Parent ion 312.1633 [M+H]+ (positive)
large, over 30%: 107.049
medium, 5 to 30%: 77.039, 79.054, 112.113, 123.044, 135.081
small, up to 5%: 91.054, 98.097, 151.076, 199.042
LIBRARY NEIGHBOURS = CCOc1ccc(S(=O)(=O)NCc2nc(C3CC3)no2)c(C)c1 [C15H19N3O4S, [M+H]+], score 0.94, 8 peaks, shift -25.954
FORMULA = C16H25NO3S
FRAGMENTS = 135.081 C9H11O+, 112.113 C7H14N+, 107.049 C7H7O+, 79.054 C6H7+, 77.039 C6H5+
RDBE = 5
NAME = 1-(2-ethoxy-4-methylbenzenesulfonyl)-3,5-dimethylpiperidine
SMILES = CCOc1cc(C)ccc1S(=O)(=O)N1CC(C)CC(C)C1
INSTRUMENT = Bruker timsTOF Pro 2
COLLISION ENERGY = 40 eV
CCS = 171.7
